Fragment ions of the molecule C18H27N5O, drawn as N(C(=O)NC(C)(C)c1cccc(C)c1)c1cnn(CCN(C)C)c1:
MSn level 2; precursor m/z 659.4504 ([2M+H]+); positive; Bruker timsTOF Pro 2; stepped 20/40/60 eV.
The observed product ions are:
+++ >30%: m/z 330.230
++ 5-30%: m/z 133.102 / 198.135
+ <5%: m/z 72.082 / 181.107
